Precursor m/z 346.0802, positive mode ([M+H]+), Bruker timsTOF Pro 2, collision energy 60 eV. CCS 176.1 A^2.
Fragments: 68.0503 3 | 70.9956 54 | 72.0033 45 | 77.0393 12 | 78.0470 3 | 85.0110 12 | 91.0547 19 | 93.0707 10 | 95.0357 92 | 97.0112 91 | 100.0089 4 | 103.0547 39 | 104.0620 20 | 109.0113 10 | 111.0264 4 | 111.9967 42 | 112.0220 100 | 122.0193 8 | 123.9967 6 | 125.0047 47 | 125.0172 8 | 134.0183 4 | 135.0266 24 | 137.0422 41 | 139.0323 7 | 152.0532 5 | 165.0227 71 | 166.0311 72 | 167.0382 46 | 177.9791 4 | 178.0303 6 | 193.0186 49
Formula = C15H15N5OS2
Groups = amide; pyrrolidine; thiophene; thiazole
Smiles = Cc1nc(-c2nnc[nH]2)sc1C(=O)N1CCCC1c1cccs1
